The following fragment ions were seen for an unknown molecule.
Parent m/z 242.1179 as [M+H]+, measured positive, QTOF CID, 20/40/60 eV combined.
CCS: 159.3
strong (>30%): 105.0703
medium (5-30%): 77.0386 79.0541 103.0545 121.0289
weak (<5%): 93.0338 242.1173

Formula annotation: C15H15NO2. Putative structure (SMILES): Cc1ccc(CNC(=O)c2cccc(O)c2)cc1.
